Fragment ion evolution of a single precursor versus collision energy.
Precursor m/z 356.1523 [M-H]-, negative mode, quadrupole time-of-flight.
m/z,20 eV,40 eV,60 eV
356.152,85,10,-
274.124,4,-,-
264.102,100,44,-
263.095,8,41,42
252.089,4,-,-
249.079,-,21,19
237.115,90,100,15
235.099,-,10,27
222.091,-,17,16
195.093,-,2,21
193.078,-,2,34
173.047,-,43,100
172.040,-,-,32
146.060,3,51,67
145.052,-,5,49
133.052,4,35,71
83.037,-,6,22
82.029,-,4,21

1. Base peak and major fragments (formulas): 264.102 C15H12N4O-, 263.095 C15H11N4O-, 249.079 C14H9N4O-, 237.115 C14H13N4-, 235.099 C14H11N4-, 195.093 C13H11N2-, 193.078 C13H9N2-, 146.060 C9H8NO-
2. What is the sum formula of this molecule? C21H19N5O
3. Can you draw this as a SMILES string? CC1=C(C(=O)Nc2ccccc2)C(C=Cc2ccccc2)n2ncnc2N1
